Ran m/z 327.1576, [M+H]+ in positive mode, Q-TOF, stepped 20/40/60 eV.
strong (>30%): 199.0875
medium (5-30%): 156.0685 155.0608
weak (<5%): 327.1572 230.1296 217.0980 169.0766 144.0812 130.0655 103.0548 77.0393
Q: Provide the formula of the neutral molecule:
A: C16H18N6O2
Q: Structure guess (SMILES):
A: Cc1ccc(-n2nc(C(=O)N(C)Cc3n[nH]c(=O)[nH]3)cc2C)cc1
